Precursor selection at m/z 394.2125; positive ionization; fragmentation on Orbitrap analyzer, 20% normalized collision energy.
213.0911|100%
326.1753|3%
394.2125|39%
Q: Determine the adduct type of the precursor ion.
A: [M+H]+
Q: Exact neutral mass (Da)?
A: 393.2052
Q: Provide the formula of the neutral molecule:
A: C23H27N3O3
Q: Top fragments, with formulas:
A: 213.0911 C14H13O2+
Q: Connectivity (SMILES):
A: COc1ccccc1Oc1ccc(CNC2CC(Cn3ccnc3)CC2O)cc1
